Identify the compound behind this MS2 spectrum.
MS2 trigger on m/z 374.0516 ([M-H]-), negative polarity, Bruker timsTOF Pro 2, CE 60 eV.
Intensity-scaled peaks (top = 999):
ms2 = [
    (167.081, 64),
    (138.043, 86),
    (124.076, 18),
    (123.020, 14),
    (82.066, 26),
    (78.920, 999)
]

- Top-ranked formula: C17H18BrN3O2
- Structural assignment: CNC(=O)C1(NC(=O)c2nc3ccccc3cc2Br)CCCC1
